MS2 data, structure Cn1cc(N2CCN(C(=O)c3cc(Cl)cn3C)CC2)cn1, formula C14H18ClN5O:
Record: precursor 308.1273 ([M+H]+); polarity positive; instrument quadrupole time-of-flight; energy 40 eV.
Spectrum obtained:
peakList = [(142.006,100),(114.011,14),(87.001,6),(78.035,4)]
